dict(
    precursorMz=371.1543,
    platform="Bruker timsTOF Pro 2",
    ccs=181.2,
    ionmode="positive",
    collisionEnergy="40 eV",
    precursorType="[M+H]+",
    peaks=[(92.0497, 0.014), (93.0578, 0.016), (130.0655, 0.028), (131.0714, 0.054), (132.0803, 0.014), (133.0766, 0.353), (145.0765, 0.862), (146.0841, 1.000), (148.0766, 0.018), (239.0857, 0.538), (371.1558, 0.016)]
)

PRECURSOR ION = C19H23N4O2S+
FRAGMENTS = 146.0841 C9H10N2+, 145.0765 C9H9N2+, 133.0766 C8H9N2+
FORMULA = C19H22N4O2S
SMILES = CCNS(=O)(=O)c1ccc2c(c1)N(Cc1cnc3c(C)cccn13)CC2
